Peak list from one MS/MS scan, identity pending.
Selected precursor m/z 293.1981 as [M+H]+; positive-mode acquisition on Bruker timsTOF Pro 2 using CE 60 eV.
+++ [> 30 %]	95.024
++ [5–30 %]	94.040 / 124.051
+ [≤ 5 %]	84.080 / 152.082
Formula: C15H24N4O2
Smiles: CCC(CC)n1nccc1C(=O)N1CCCNC(=O)C1C
